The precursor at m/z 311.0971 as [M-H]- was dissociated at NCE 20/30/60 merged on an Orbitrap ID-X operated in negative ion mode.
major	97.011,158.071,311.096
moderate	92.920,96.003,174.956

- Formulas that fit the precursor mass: C16H16N4OS (-0.3 ppm), C12H19ClF2N2O3 (-2.7 ppm), C13H23ClFO3P (-4.4 ppm); 25 CHNOPSFCl formulas within 5 ppm
- Which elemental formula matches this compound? C16H16N4OS
- State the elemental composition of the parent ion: C16H15N4OS-
- Structure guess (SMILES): Cn1nc(-c2ccncc2)cc1CNC(=O)Cc1cccs1
